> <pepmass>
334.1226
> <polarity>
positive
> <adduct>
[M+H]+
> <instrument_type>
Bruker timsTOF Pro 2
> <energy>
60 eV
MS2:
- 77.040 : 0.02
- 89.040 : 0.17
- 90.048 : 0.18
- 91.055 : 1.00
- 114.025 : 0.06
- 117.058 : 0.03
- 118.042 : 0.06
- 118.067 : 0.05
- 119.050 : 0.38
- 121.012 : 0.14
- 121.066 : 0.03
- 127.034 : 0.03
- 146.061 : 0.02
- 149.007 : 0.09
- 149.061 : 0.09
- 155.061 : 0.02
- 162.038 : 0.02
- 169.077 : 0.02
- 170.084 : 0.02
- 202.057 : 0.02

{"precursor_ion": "C16H20N3O3S+", "fragments": "121.012 C7H5S+, 119.050 C8H7O+, 91.055 C7H7+, 90.048 C7H6+, 89.040 C7H5+", "formula": "C16H19N3O3S", "rdbe": "9", "smiles": "c1(SCc2cccc(C(=O)NCCC(=O)OC)c2)nccn1C"}
